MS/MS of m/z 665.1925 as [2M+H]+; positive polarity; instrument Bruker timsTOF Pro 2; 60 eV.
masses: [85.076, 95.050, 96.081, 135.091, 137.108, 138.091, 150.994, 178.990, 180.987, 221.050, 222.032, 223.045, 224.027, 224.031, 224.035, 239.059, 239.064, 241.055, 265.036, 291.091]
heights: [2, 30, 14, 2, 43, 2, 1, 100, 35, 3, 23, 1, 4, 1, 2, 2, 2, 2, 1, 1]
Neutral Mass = 332.0928
Formula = C17H17ClN2O3
Smiles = O=C1CC2(CCC2)N(C(=O)c2ccc(Cl)c3occc23)CCN1
